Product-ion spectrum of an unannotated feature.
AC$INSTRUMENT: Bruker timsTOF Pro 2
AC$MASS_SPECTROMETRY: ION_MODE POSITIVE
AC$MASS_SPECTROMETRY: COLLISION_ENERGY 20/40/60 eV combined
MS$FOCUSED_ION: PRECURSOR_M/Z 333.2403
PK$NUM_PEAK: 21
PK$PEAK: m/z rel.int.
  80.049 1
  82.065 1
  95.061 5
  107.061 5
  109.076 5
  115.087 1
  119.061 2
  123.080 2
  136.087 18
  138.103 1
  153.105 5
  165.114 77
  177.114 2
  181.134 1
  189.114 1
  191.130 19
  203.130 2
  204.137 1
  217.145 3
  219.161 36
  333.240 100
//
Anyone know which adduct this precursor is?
[M+H]+
What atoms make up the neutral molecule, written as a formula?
C17H28N6O
Molecular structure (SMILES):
CCN1CCN(C2CCN(c3nc(C)cc(N(C)C)n3)CC2)C1=O
